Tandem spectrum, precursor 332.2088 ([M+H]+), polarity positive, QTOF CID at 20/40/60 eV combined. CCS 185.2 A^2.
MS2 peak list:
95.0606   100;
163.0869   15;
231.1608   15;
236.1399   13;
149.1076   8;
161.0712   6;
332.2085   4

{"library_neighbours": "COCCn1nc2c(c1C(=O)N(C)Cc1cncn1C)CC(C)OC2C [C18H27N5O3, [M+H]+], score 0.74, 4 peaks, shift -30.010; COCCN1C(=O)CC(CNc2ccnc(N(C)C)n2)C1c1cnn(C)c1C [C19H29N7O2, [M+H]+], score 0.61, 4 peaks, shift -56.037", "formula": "C17H25N5O2", "precursor_ion": "C17H26N5O2+", "fragments": "236.1399 C12H18N3O2+, 163.0869 C9H11N2O+, 161.0712 C9H9N2O+, 95.0606 C5H7N2+", "rdbe": "8", "smiles": "COCCN(Cc1ccnn1C)C(=O)c1nn(C)c2c1CCCC2"}
